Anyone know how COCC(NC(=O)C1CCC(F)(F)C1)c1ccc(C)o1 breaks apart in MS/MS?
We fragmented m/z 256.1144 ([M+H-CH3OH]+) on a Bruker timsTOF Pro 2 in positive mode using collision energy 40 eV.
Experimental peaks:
Strong: [81.072 83.051 [C5H7O+] 85.046 [C5H6F+] 96.081 [C6H10N+]]
Medium: [79.056]
Weak: [152.048]
